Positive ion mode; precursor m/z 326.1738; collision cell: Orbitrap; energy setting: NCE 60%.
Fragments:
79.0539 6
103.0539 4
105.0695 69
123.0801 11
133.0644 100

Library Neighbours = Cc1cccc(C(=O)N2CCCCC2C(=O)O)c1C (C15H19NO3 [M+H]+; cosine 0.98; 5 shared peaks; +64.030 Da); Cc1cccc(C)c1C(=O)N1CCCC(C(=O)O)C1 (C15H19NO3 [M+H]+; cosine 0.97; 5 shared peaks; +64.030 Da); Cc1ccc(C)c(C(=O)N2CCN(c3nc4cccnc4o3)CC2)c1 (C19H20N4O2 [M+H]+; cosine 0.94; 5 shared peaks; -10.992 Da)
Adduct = [M+H]+
Candidate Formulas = C15H24ClN5O (-1.3 ppm), C20H23NO3 (-3.9 ppm), C16H19N7O (+4.4 ppm), C8H20F5N7O (+4.8 ppm), C12H24FN3O6 (+5.0 ppm); 18 CHNOPSFCl formulas within 5 ppm
Formula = C20H23NO3
Fragments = 133.0644 C9H9O+, 123.0801 C8H11O+, 105.0695 C8H9+, 103.0539 C8H7+, 79.0539 C6H7+
Class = Organoheterocyclic compounds / Isoquinolines and derivatives
Smiles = COc1cc2c(cc1OC)CN(C(=O)c1cccc(C)c1C)CC2
